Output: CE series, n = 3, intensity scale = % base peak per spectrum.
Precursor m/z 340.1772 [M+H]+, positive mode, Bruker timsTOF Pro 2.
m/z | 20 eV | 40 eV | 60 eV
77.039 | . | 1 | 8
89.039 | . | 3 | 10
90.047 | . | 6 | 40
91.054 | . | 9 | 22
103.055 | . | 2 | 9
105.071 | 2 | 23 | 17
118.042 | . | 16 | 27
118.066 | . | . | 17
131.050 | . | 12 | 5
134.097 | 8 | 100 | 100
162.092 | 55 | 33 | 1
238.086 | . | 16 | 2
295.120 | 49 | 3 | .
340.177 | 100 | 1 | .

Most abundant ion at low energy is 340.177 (C18H22N5O2+); at high energy it is 134.097 (C9H12N+).
Peak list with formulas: 295.120 C16H15N4O2+; 162.092 C10H12NO+; 134.097 C9H12N+; 131.050 C9H7O+; 118.066 C8H8N+; 118.042 C6H4N3+; 91.054 C7H7+; 90.047 C7H6+. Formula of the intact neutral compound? C18H21N5O2. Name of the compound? 4-{[ethyl({3-methyl-[1,2]oxazolo[5,4-d]pyrimidin-4-yl})amino]methyl}-N,N-dimethylbenzamide. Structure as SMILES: CCN(Cc1ccc(C(=O)N(C)C)cc1)c1ncnc2onc(C)c12.
